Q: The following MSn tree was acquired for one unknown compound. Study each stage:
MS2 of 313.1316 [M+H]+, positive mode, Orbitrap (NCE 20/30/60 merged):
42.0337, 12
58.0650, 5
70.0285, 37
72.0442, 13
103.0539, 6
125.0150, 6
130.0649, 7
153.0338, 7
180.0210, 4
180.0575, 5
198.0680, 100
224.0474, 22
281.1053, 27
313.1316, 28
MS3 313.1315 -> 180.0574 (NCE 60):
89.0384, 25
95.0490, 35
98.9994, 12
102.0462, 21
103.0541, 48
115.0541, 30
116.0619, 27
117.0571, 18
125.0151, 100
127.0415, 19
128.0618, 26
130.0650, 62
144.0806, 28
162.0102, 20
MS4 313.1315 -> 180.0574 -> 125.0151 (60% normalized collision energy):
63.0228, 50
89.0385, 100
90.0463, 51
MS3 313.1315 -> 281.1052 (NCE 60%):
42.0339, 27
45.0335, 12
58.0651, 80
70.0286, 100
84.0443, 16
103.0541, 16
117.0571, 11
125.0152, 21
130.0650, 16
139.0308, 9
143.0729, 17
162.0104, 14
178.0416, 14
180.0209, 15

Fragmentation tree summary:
C15H22ClN2O3+ -(C5H11NO3)-> C10H11ClN+ -(C3H5N)-> C7H6Cl+
C15H22ClN2O3+ -(CH4O)-> C14H18ClN2O2+
What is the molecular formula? C15H21ClN2O3
What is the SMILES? COCC(C)NC(=O)N1CCOC(c2ccc(Cl)cc2)C1
